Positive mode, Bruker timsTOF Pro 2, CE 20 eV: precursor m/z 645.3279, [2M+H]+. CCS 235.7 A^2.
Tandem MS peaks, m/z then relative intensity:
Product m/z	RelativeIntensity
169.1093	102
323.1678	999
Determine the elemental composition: C16H20F2N4O
Double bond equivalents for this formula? 8
